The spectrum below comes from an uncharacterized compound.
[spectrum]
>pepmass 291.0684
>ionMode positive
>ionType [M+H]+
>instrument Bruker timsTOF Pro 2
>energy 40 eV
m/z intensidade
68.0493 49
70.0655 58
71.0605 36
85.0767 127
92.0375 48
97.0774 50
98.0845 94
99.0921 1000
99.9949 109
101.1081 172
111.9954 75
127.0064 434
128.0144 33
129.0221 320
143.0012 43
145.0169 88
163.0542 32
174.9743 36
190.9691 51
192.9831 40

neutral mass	290.0604
fragments	129.0221 C5H6ClN2+, 127.0064 C5H4ClN2+, 111.9954 C5H3ClN+, 101.1081 C5H13N2+, 99.0921 C5H11N2+, 98.0845 C5H10N2+, 85.0767 C4H9N2+, 70.0655 C4H8N+
formula	C10H15ClN4O2S
rdbe	5
smiles	Nc1ncc(Cl)cc1S(=O)(=O)N1CCCNCC1
